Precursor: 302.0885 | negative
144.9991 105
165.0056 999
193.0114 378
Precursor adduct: [M-H]-
What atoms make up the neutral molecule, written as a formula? C14H14FN5S
Translate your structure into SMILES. CCn1ccnc1CSc1nnc(-c2ccccc2F)[nH]1
Instrument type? Bruker timsTOF Pro 2
Which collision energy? 40 eV
CCS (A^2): 267.0
